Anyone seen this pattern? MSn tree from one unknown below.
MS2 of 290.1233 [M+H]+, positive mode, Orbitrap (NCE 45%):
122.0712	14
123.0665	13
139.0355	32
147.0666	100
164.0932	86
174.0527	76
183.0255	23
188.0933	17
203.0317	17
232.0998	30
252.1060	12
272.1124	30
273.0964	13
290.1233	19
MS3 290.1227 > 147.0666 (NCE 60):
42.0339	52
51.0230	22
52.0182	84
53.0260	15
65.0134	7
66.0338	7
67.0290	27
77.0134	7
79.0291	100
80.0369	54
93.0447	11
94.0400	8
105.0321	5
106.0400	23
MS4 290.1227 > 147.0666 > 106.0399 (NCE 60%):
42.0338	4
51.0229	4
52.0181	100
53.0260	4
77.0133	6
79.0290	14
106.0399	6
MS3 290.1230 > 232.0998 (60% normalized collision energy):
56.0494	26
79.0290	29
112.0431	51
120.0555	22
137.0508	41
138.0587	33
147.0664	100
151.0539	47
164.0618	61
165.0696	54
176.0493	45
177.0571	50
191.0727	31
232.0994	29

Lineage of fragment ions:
C11H15F3N5O+ -(C4H8F3NO)-> C7H7N4+ -(C2H3N)-> C5H4N3+
C11H15F3N5O+ -(F2H4O)-> C11H11FN5+
Question: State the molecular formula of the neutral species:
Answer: C11H14F3N5O
Question: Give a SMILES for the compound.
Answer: C(O)C(CC(F)(F)F)Nc1nc(C)nc2c1cnn2C
